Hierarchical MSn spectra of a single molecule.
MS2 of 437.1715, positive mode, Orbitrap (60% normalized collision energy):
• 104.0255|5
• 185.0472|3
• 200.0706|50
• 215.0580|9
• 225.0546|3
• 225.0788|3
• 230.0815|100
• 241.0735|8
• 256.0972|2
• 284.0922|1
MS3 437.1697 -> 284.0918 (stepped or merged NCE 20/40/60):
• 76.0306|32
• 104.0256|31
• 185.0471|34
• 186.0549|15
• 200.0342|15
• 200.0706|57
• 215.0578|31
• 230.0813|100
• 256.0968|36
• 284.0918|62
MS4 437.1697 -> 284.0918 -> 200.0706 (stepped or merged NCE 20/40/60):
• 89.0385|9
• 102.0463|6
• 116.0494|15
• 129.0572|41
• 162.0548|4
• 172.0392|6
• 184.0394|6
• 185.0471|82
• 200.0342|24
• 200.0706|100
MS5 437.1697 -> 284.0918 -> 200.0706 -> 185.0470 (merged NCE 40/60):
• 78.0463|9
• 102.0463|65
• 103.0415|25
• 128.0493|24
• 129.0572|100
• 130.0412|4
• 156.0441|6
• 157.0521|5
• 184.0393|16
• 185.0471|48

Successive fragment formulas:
C24H25N2O6+ -(C8H11NO2)-> C16H14NO4+
{"adduct": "[M+H]+", "formula": "C24H24N2O6", "smiles": "COc1ccc(NC(=O)c2cccc(C(=O)Nc3ccc(OC)cc3OC)c2)c(OC)c1"}
